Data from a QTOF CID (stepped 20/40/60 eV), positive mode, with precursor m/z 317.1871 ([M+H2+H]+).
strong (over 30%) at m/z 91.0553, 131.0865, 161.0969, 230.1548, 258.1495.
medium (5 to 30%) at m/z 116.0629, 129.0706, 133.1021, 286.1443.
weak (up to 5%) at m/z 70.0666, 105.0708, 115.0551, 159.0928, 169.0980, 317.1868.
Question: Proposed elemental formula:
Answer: C18H22N2O3
Question: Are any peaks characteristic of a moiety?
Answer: 91.0553 = benzyl/tropylium; 70.0666 = pyrrolinium (proline/pyrrolidine immonium)
Question: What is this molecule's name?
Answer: (2S,4S)-4-methoxy-1-[(4-methoxynaphthalen-1-yl)methyl]pyrrolidine-2-carboxamide
Question: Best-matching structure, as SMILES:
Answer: COc1ccc(CN2CC(OC)CC2C(N)=O)c2ccccc12
